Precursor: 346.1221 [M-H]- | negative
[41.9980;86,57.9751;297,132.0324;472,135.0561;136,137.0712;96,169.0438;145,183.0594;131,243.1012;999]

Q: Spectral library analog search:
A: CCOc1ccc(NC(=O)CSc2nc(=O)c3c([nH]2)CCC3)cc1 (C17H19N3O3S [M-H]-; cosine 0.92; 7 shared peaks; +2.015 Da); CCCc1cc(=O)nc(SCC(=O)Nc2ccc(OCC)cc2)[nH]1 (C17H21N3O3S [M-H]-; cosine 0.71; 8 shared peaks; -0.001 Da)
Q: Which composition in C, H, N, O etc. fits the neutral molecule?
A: C17H21N3O3S
Q: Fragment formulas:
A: 57.9751 CNS-
Q: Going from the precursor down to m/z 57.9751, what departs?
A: C16H20N2O3
Q: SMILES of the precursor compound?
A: CC(=O)c1cccc(S(=O)(=O)N2CCCC(c3ccn(C)n3)C2)c1
Q: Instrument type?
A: Orbitrap ID-X
Q: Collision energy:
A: NCE 60
